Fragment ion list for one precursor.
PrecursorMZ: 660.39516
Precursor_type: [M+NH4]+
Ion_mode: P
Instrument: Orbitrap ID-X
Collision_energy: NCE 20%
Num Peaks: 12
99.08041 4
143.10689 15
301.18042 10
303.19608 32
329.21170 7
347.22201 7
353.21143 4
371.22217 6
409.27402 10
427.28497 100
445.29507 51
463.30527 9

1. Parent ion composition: C33H58NO12+
2. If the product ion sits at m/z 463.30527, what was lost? C6H15NO6
3. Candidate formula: C33H54O12
4. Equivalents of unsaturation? 7
5. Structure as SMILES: CC(C)(CCC(O)C(C)(O)C1CCC2(O)C3=CC(=O)C4CC(O)C(O)CC4(C)C3CCC12C)OC1OC(CO)C(O)C(O)C1O
6. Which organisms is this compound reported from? Rhaponticum carthamoides, Pfaffia iresinoides
